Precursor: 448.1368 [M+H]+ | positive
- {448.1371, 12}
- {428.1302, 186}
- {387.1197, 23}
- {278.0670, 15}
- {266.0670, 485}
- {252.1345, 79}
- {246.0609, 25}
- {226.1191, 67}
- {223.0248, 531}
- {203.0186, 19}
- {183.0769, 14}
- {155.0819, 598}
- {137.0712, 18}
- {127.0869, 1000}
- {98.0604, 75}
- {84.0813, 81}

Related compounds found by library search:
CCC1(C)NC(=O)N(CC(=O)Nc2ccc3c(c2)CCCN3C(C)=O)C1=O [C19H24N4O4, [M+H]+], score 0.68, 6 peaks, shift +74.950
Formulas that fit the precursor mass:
C21H17N7O5 (+0.9 ppm), C18H21ClF3N5O3 (+2.3 ppm), C25H17N7S (+6.5 ppm), C17H27ClN5O3PS (+7.7 ppm); 249 CHNOPSFCl formulas within 10 ppm
Provide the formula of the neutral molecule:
C18H21ClF3N5O3
Sum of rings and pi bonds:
9
Give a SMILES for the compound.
CCC1(C)NC(=O)N(CC(=O)N2CCN(c3ncc(C(F)(F)F)cc3Cl)CC2)C1=O
Instrument:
Bruker timsTOF Pro 2
CE:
40 eV
Collision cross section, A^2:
201.0
